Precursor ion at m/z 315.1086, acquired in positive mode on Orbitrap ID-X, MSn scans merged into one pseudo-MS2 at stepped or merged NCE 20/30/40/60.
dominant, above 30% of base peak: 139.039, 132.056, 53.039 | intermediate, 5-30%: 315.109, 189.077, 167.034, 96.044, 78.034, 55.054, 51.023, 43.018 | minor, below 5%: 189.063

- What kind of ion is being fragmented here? [M+H]+
- Candidate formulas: C13H16F2N4OS (+0.1 ppm), C15H14N4O4 (-0.6 ppm), C17H21Cl2F (+2.8 ppm), C9H23N4O2PS2 (+4.2 ppm), C12H20F2O5S (+4.4 ppm); 26 CHNOPSFCl formulas within 5 ppm
- Neutral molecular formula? C15H14N4O4
- Which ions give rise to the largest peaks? 167.034 C8H7O4+, 139.039 C7H7O3+, 132.056 C7H6N3+, 53.039 C4H5+, 51.023 C4H3+
- Anyone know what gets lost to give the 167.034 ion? C7H8N4
- What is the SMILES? Cc1cc(=O)c(OCC(=O)NCc2nnc3ccccn23)co1
